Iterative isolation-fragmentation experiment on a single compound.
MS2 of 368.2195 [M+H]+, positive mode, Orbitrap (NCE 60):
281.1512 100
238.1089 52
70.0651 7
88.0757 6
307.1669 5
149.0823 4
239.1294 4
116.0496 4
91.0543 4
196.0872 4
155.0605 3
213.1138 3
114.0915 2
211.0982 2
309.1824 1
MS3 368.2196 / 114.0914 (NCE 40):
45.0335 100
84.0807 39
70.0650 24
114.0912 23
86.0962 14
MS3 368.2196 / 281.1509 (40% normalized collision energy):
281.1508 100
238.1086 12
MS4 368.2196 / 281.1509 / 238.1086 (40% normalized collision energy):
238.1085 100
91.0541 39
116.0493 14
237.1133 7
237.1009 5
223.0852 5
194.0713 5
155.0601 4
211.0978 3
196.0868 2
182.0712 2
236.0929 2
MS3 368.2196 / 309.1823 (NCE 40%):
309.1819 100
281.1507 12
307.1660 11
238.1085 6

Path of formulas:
C19H26N7O+, minus C13H14N6 gives C6H12NO+
C19H26N7O+, minus C4H9NO gives C15H17N6+, minus C2H5N gives C13H12N5+
C19H26N7O+, minus C2H5NO gives C17H21N6+
Q: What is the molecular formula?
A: C19H25N7O
Q: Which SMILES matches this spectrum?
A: Cc1ccccc1Nc1nc(N2CCN(CCO)CC2)nc2c1cnn2C
